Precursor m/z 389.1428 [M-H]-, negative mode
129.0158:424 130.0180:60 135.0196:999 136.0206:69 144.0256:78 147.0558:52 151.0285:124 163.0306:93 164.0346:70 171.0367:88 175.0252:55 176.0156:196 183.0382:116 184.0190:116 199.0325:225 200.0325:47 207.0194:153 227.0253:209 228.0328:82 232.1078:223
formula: C19H20F2N4O3
rdbe: 11
smiles: C12COCCN1CCN(C(=O)Nc1ccc(Oc3cccc(F)c3F)nc1)C2
instrument: Bruker timsTOF Pro 2
collision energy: 60 eV
ccs: 209.6
